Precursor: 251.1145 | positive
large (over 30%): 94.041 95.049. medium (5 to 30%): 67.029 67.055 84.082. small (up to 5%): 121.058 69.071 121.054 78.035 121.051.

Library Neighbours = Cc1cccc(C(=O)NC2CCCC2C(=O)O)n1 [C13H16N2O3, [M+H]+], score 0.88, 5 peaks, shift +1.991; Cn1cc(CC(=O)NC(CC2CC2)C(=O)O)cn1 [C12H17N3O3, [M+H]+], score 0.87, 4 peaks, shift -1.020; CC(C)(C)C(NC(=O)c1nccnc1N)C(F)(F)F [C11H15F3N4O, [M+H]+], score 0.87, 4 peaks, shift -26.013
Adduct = [M+H]+
Neutral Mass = 250.1066
Formula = C11H14N4O3
Precursor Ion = C11H15N4O3+
Fragments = 95.049 C6H7O+; 94.041 C4H4N3+; 67.055 C5H7+
Smiles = Nc1nccnc1C(=O)NC1CCCC1C(=O)O
Instrument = Bruker timsTOF Pro 2
Collision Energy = 60 eV
Ccs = 161.1
